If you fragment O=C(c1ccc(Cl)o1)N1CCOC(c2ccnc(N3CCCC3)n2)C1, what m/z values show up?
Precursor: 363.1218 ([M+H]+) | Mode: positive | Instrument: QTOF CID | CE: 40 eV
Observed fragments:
**+++ (> 30 %)** 128.9750 [C5H2ClO2+], 172.0170 [C7H7ClNO2+], 192.1143
**++ (5–30 %)** 127.9909 [C5H3ClNO+], 150.0673, 164.1193, 190.0986
CCS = 185.7
